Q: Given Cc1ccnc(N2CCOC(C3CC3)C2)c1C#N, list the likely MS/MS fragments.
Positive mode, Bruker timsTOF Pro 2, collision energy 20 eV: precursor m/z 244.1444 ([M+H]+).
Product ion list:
m/z 160.088, intensità 808
m/z 188.082, intensità 117
m/z 190.098, intensità 22
m/z 200.119, intensità 57
m/z 244.145, intensità 1000
CCS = 158.2
